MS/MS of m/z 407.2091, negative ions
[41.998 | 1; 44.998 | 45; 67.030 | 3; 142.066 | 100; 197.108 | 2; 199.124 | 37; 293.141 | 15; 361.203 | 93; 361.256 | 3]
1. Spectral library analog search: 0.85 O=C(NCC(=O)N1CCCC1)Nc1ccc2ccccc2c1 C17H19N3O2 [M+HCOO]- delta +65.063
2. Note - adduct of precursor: [M+HCOO]-
3. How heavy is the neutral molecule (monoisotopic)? 362.2107
4. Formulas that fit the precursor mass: C22H26N4O (+0.7 ppm), C16H31ClF4N2 (-0.8 ppm), C17H26F4N4 (+4.2 ppm); 21 CHNOPSFCl formulas within 5 ppm
5. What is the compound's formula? C22H26N4O
6. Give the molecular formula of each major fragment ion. 361.203 C22H25N4O-, 293.141 C17H17N4O-, 199.124 C13H15N2-, 142.066 C10H8N-
7. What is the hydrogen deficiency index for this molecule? 12
8. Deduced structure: c1ccc2c(C3CCN(C(=O)c4ccnn4C4CCCC4)CC3)c[nH]c2c1
9. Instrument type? Orbitrap ID-X, MSn scans merged into one pseudo-MS2
10. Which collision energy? stepped or merged NCE 15/20/40/60
